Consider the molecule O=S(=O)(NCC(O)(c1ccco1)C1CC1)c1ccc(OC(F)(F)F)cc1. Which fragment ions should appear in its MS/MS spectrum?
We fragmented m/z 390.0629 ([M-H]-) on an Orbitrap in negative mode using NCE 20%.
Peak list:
Mz = [224.9839,239.9947,322.0365,390.0628]
intensity = [7,22,29,100]
